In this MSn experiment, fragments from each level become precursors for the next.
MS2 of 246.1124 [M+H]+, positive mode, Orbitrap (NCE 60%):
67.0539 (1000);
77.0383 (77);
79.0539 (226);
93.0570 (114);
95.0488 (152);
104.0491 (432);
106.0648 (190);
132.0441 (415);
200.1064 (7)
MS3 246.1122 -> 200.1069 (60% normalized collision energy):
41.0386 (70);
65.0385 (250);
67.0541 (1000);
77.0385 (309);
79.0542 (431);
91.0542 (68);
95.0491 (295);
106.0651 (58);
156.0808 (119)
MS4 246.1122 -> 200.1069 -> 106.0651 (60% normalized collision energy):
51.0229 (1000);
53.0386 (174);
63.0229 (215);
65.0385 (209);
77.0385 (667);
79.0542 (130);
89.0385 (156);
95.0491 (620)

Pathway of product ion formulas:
C14H16NO3+ -(CH2O2)-> C13H14NO+ -(C6H6O)-> C7H8N+
{"formula": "C14H15NO3", "smiles": "C1C=CCC1C(=O)Nc1ccc(C)c(C(=O)O)c1"}
